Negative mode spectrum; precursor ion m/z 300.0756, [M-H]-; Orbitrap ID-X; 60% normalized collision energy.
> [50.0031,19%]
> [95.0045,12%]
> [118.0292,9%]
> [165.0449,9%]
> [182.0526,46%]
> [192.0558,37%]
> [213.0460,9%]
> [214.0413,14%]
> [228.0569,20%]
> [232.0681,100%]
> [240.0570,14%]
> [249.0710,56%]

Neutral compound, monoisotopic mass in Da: 301.0838
Top-ranked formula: C13H11F4N3O
Label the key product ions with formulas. 249.0710 C12H9F2N3O-; 240.0570 C13H7FN3O-; 232.0681 C12H8F2N3-; 228.0569 C12H7FN3O-; 192.0558 C12H6N3-
How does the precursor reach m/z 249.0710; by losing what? CHF2
Q: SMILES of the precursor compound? Cc1nc(Nc2ccc(OC(F)F)cc2)cc(C(F)F)n1
